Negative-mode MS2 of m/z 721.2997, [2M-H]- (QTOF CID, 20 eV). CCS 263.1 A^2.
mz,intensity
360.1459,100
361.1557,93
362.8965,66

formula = C20H19N5O2
